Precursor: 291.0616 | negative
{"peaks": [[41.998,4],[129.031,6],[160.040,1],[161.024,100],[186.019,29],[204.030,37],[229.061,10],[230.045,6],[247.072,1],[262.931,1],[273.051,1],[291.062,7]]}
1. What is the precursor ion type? [M-H]-
2. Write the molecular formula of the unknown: C13H12N2O6
3. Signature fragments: 41.998 = cyanate
4. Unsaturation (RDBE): 9
5. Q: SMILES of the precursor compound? NC(CNC(=O)c1cc2ccc(O)cc2oc1=O)C(=O)O
6. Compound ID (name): HADA
7. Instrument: Orbitrap ID-X
8. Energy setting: NCE 30
